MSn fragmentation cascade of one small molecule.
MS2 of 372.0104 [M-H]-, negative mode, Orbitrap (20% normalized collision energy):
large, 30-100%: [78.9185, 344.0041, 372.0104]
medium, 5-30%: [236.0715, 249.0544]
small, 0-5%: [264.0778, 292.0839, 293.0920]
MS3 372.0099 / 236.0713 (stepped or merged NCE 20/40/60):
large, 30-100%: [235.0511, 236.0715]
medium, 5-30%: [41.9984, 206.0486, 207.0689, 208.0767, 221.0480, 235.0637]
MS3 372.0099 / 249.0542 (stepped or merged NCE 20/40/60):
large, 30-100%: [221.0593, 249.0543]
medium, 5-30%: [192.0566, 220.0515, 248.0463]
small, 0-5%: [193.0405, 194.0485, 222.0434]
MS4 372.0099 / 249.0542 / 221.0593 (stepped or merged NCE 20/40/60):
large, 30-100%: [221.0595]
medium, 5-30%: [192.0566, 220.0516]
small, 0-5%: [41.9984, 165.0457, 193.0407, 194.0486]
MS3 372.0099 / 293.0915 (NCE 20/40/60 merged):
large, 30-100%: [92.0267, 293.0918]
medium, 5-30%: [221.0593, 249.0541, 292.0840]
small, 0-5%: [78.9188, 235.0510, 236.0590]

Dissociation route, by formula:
C15H11BrN5O2-, minus Br gives C15H11N5O2-
formula: C15H12BrN5O2
smiles: COc1ccc(Br)c(C(=O)Nc2cccc(-c3nn[nH]n3)c2)c1
